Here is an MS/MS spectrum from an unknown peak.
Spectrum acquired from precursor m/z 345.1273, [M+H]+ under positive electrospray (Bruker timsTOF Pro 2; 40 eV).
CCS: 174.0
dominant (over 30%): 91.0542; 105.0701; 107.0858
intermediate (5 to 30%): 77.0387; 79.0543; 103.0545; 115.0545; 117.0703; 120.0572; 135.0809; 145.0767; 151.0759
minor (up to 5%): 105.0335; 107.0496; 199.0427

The [M+H]+ assignment implies a neutral mass of 345.1273 - 1.0073 = 344.1200 Da.
Of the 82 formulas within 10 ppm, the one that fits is C18H20N2O3S (+1.6 ppm, RDBE 10).
Peak-by-peak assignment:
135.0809 C9H11O+, loss of C9H10N2O2S
107.0858 C8H11+, loss of C10H10N2O3S
105.0701 C8H9+, loss of C10H12N2O3S
91.0542 C7H7+, loss of C11H14N2O3S
79.0543 C6H7+, loss of C12H14N2O3S
Pretty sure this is COc1ccc(S(=O)(=O)N2CCN=C2c2ccccc2)c(C)c1C - formula checks out as C18H20N2O3S.
